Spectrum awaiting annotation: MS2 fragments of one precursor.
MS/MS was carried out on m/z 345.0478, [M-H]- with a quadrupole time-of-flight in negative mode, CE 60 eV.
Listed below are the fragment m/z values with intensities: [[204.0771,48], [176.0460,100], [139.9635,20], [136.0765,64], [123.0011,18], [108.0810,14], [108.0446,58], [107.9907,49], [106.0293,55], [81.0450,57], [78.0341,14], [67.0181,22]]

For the [M-H]- case the neutral comes to 345.0478 + 1.0073 = 346.0551 Da.
Accurate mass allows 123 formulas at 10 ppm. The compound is C15H14N4O2S2 (-2.1 ppm, 11 rings plus double bonds).
Breaking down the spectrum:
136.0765 C8H10NO-, loss of C7H3N3OS2
108.0810 C7H10N-, loss of C8H3N3O2S2
108.0446 C6H6NO-, loss of C9H7N3OS2
106.0293 C6H4NO-, loss of C9H9N3OS2
81.0450 C4H5N2-, loss of C11H8N2O2S2
78.0341 C5H4N-, loss of C10H9N3O2S2
67.0181 C4H3O-, loss of C11H10N4OS2
Explained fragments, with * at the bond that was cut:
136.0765 *N(Cc1ccoc1)C1CC1
67.0181 *c1ccoc1
The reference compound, O=C(Nc1nnc(-c2ccsc2)s1)N(Cc1ccoc1)C1CC1, has the formula C15H14N4O2S2.
